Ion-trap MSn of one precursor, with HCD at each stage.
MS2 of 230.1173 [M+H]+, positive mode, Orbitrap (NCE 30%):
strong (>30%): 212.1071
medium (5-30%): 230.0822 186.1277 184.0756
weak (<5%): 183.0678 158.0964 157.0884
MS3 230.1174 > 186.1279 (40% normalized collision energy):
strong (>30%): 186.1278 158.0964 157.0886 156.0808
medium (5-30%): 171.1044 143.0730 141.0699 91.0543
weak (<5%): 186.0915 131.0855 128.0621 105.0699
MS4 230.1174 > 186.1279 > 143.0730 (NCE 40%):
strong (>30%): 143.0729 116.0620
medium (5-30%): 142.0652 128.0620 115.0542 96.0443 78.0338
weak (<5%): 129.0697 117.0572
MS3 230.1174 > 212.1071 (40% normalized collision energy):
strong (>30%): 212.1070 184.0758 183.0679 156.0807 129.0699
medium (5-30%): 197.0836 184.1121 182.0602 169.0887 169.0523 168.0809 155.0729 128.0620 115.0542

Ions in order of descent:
C14H16NO2+ -(CO2)-> C13H16N+ -(C3H7)-> C10H9N+
C14H16NO2+ -(H2O)-> C14H14NO+
1. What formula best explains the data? C14H15NO2
2. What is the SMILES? Cc1c(C(=O)O)c(-c2ccccc2)cn1CC
